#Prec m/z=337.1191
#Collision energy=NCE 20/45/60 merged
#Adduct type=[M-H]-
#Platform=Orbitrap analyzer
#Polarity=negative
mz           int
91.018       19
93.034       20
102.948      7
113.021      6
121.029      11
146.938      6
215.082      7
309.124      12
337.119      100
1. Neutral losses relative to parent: CO (carbon monoxide) to 309.124
2. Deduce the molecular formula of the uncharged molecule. C19H18N2O4
3. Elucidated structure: c1c(NC(=O)c2ccc3c(c2)OCO3)ccc(N2CCCC2=O)c1C
